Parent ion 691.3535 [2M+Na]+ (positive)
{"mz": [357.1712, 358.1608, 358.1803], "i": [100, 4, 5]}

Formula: C17H23FN4O2
Instrument: Bruker timsTOF Pro 2
Collision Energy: 40 eV
Ccs: 248.5
